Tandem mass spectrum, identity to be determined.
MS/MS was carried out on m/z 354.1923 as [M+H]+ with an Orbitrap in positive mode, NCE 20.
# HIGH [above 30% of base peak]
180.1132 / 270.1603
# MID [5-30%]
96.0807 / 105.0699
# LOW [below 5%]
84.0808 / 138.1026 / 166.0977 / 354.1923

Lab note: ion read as [M+H]+, so M = 354.1923 - 1.0073 = 353.1850 Da.
My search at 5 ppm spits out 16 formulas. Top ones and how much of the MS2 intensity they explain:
C19H23N5O2 -0.4 ppm, 100%
C14H24ClN9 +2.0 ppm, 100%
C14H23F4N5O +3.3 ppm, 100%
Explained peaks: C19H23N5O2 ties C14H24ClN9. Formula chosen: C19H23N5O2 (-0.4 ppm, RDBE 11).
Candidate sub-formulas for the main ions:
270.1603 C16H20N3O+, loss of C3H4N2O
180.1132 C9H14N3O+, loss of C10H10N2O
105.0699 C8H9+, loss of C11H15N5O2
96.0807 C6H10N+, loss of C13H14N4O2
Our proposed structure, Cc1ccc(Cc2noc(CN3CCCCC3c3nc(C)no3)n2)cc1, matches the formula C19H23N5O2.
